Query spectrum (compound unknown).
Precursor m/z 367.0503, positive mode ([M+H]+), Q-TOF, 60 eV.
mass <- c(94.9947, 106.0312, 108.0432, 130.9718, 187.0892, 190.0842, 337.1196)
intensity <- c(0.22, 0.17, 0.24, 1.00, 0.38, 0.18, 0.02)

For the [M+H]+ case the neutral comes to 367.0503 - 1.0073 = 366.0430 Da.
Taking C16H15ClN2O4S from the 172 candidates at 10 ppm (-3.0 ppm error, RDBE 10).
Which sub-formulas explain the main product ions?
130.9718 C5H4ClS+, loss of C11H12N2O4
108.0432 C6H6NO+, loss of C10H10ClNO3S
94.9947 C5H3S+, loss of C11H13ClN2O4
Answer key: N-[(5-chlorothiophen-2-yl)methyl]-N-methyl-2-[(3-oxo-3,4-dihydro-2H-1,4-benzoxazin-5-yl)oxy]acetamide (C16H15ClN2O4S); SMILES CN(Cc1ccc(Cl)s1)C(=O)COc1cccc2c1NC(=O)CO2
